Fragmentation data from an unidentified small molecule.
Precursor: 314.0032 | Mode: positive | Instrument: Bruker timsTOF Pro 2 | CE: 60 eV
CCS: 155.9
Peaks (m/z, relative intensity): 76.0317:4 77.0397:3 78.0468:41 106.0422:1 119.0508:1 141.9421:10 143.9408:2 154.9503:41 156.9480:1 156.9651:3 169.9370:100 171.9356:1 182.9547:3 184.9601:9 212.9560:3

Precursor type [M+H]+; M(neutral) = 314.0032 - 1.0073 = 312.9959 Da.
The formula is C12H12BrNO4 (+3.0 ppm, RDBE 7).
Major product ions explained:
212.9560 C8H6BrO2+, loss of C4H7NO2
184.9601 C7H6BrO+, loss of C5H7NO3
169.9370 C6H3BrO+, loss of C6H10NO3
154.9503 C6H4Br+, loss of C6H9NO4
141.9421 C5H3Br+, loss of C7H10NO4
78.0468 C6H6+, loss of C6H7BrNO4
76.0317 C6H4+, loss of C6H9BrNO4
Bond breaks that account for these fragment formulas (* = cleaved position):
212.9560 *C(=O)c1cc(OC)ccc1Br
184.9601 *c1cc(OC)ccc1Br
169.9370 *Oc1ccc(Br)c(*)c1
154.9503 *c1ccc(Br)c(*)c1
Match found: C12H12BrNO4 / c1cc(Br)c(C(=O)NC2(C(=O)O)CC2)cc1OC
